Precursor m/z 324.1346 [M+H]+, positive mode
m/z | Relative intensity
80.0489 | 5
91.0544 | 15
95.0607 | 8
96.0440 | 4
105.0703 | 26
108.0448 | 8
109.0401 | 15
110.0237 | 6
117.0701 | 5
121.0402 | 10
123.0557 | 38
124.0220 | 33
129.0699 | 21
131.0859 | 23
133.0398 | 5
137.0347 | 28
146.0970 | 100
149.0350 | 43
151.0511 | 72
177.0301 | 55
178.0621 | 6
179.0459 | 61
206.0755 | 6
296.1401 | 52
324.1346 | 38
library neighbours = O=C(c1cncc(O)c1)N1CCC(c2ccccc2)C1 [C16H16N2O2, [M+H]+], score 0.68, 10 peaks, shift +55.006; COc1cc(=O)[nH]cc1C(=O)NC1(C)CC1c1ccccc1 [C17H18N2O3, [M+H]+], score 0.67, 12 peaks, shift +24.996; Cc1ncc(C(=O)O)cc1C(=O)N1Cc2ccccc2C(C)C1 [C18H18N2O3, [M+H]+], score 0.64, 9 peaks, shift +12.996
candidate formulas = C10H19ClFN7O2 (+0.1 ppm), C18H17N3O3 (+1.0 ppm), C10H21F4N3O2S (-5.4 ppm), C11H14FN9O2 (+5.8 ppm); 44 CHNOPSFCl formulas within 10 ppm
formula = C18H17N3O3
fragments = 179.0459 C8H7N2O3+, 151.0511 C7H7N2O2+, 146.0970 C10H12N+
smiles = O=C1COc2ncc(C(=O)N3CCC(c4ccccc4)C3)cc2N1
instrument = Bruker timsTOF Pro 2
collision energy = 40 eV
ccs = 179.6
